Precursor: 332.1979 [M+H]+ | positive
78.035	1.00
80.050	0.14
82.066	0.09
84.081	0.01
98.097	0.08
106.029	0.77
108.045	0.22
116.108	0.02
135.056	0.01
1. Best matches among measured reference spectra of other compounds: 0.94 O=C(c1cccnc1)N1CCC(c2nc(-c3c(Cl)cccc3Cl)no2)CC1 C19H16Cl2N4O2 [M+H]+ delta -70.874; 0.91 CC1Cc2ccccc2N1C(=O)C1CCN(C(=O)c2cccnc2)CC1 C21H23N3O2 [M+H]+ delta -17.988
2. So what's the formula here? C18H25N3O3
3. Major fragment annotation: 108.045 C6H6NO+, 106.029 C6H4NO+, 82.066 C5H8N+, 80.050 C5H6N+, 78.035 C5H4N+
4. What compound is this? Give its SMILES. CC1CN(C(=O)C2CCN(C(=O)c3cccnc3)CC2)CC(C)O1
5. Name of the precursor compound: 2,6-dimethyl-4-[1-(pyridine-3-carbonyl)piperidine-4-carbonyl]morpholine
6. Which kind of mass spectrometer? Bruker timsTOF Pro 2
7. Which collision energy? 60 eV
8. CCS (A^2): 185.7
